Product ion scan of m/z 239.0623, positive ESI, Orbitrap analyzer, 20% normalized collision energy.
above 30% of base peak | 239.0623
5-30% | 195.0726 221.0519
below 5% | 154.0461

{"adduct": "[M+H]+", "formula": "C11H8F2N2O2", "neutral_losses": "H2O (water) to 221.0519, CO2 (carbon dioxide) to 195.0726", "smiles": "Cn1cc(C(=O)O)c(-c2ccc(F)cc2F)n1"}
